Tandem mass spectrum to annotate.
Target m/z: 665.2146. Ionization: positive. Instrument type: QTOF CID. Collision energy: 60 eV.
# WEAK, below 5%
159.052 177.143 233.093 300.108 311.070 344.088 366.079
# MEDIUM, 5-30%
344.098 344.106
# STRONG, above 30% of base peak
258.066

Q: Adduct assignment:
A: [2M+Na]+
Q: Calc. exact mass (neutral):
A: 321.1125
Q: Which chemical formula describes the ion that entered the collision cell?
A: C30H32F2N6NaO8+
Q: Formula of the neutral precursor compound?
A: C15H16FN3O4
Q: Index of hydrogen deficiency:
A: 9
Q: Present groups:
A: carboxylic acid, amide, methoxy, benzene ring, pyrazole, aryl fluoride
Q: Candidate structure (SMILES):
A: COc1ccc(C(=O)Nc2cnn(C(C)(C)C(=O)O)c2)cc1F
Q: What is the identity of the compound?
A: 2-[4-(3-fluoro-4-methoxybenzamido)-1H-pyrazol-1-yl]-2-methylpropanoic acid
